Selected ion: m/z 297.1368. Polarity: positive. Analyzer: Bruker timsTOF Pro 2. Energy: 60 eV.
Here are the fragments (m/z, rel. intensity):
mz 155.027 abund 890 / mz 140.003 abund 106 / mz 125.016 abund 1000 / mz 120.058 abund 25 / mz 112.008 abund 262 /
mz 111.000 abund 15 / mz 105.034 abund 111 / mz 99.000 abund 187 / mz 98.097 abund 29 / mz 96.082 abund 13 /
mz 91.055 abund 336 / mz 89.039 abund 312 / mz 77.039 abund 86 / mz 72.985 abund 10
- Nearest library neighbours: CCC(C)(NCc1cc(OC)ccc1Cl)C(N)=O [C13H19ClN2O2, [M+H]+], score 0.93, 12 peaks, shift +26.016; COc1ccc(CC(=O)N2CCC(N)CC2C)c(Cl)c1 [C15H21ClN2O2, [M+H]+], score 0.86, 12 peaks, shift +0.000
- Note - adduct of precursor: [M+H]+
- Deduce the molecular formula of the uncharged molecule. C15H21ClN2O2
- Best-matching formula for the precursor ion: C15H22ClN2O2+
- What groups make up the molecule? amide; methoxy; tertiary amine; benzene ring; piperidine; aryl chloride
- SMILES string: COc1ccc(Cl)c(CN2CCCCC2(C)C(N)=O)c1
- Structure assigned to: 1-[(2-chloro-5-methoxyphenyl)methyl]-2-methylpiperidine-2-carboxamide
